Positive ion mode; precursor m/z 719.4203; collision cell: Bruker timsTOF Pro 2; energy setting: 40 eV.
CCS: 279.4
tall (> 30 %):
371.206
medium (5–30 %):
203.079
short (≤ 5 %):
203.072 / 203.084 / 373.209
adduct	[2M+Na]+
formula	C18H28N4O3
smiles	n12c(C)nc(C(=O)OC3CCC(NC(=O)NCC)CC3)c1CCCC2
